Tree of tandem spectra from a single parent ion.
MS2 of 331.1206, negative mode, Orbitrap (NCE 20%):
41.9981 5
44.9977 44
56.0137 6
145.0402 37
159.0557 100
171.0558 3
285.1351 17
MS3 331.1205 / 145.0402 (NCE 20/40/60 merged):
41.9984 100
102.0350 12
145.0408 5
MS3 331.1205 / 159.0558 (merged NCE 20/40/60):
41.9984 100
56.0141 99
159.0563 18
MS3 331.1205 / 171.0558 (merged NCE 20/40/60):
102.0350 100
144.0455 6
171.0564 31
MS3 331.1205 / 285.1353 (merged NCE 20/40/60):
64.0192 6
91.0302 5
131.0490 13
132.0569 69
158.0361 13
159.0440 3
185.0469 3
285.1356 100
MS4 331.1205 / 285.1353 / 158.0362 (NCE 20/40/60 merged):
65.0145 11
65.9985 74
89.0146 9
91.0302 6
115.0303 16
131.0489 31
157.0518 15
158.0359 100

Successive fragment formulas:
C19H15N4O2-, minus C11H10N2O gives C8H5N2O-
C19H15N4O2-, minus C10H8N2O gives C9H7N2O-
C19H15N4O2-, minus C9H8N2O gives C10H7N2O-
{"adduct": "[M-H]-", "formula": "C19H16N4O2", "smiles": "CC(Cc1nc(-c2ccccc2)no1)NC(=O)c1cccc(C#N)c1", "name": "3-cyano-N-[1-(3-phenyl-1,2,4-oxadiazol-5-yl)propan-2-yl]benzamide"}
